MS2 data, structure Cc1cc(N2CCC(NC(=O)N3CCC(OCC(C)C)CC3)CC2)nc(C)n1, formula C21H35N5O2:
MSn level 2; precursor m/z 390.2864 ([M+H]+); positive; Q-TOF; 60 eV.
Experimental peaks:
TALL (>30%): 136.0877, 190.1346, 233.1404 | SHORT (<5%): 109.0767, 138.0669, 162.1035
